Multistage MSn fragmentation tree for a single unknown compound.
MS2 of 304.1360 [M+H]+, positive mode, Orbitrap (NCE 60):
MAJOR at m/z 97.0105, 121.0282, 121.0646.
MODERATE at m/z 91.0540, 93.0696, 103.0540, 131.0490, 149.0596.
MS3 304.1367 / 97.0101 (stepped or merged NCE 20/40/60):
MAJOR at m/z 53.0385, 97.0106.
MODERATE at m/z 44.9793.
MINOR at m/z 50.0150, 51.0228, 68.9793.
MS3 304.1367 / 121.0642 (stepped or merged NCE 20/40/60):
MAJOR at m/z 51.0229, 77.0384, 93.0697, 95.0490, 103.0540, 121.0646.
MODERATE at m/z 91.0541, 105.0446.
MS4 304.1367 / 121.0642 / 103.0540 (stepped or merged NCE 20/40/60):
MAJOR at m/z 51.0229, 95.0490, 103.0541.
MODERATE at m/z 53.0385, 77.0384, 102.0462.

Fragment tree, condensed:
C17H22NO2S+, minus C9H13NOS gives C8H9O+, minus H2O gives C8H7+
Q: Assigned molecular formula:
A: C17H21NO2S
Q: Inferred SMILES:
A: CCOc1ccccc1C(=O)NCC(C)(C)c1ccsc1
